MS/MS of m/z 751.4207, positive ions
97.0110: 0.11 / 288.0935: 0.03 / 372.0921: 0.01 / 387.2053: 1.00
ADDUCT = [2M+Na]+
FORMULA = C23H28N2O2
FRAGMENTS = 387.2053 C23H28N2NaO2+
INSTRUMENT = Bruker timsTOF Pro 2
COLLISION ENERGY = 40 eV
CCS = 271.9
